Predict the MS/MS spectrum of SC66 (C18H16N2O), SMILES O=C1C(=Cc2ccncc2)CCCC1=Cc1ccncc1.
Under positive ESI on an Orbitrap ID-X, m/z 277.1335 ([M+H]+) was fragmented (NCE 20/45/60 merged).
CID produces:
Masse 80.049 Int. 0.073 (C5H6N+)
Masse 93.057 Int. 0.110
Masse 130.065 Int. 0.053 (C9H8N+)
Masse 156.081 Int. 0.111 (C11H10N+)
Masse 221.108 Int. 0.046 (C15H13N2+)
Masse 247.123 Int. 0.129 (C17H15N2+)
Masse 249.139 Int. 0.248 (C17H17N2+)
Masse 277.134 Int. 1.000 (C18H17N2O+)
